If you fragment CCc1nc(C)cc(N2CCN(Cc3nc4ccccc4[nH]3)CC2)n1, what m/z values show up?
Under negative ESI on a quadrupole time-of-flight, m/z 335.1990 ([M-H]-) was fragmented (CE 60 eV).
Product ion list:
abundant, above 30% of base peak: 130.0537
less abundant, 5-30%: 131.0612	136.0886
low abundance, below 5%: 117.0440	121.0652	135.0943	172.0850
Collision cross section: 195.2
